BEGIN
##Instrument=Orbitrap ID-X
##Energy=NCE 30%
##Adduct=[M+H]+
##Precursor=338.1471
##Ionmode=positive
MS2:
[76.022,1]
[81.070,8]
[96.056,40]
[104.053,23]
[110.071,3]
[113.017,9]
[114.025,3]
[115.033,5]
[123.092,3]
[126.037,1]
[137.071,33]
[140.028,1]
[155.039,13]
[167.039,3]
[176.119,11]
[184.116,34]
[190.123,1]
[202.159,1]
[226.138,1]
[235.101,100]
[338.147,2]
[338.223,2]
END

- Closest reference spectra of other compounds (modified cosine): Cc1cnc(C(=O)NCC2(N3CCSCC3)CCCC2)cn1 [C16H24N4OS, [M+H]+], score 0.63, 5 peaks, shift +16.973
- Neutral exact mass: 337.1395
- Proposed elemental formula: C15H23N5S2
- How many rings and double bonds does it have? 7
- Does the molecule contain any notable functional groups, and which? tertiary amine, thioether, imidazole
- Tentative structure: c1(C)cn2nc(NCC3(N4CCSCC4)CCCC3)sc2n1
